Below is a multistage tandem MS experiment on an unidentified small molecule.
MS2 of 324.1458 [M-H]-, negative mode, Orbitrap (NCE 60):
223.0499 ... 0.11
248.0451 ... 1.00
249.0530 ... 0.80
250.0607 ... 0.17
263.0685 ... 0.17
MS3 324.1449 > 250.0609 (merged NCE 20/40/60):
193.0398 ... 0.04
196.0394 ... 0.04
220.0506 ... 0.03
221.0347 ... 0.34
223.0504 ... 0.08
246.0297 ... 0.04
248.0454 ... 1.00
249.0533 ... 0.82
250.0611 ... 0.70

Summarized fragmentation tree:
C17H18N5O2- -(C3H10N2)-> C14H8N3O2-
1. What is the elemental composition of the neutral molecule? C17H19N5O2
2. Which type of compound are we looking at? Isoquinolines and derivatives / Isoquinoline quinones
3. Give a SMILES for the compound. NCCNc1ccc(NCCN)c2c1C(=O)c1ccncc1C2=O
4. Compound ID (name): Pixantrone
